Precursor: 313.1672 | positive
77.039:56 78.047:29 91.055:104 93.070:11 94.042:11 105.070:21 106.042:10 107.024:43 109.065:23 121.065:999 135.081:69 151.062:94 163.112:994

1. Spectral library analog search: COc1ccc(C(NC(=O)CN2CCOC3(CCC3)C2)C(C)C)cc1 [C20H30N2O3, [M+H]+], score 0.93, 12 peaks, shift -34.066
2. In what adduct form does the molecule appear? [M+H]+
3. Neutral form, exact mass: 312.1586
4. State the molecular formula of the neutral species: C17H20N4O2
5. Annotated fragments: 163.112 C11H15O+, 151.062 C6H7N4O+, 121.065 C8H9O+, 91.055 C7H7+, 77.039 C6H5+
6. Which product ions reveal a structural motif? 91.055 = benzyl/tropylium, 77.039 = phenyl
7. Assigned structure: COc1ccc(C(Nc2ncnc3onc(C)c23)C(C)C)cc1
8. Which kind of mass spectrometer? Bruker timsTOF Pro 2
9. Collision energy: stepped 20/40/60 eV
10. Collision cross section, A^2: 180.1
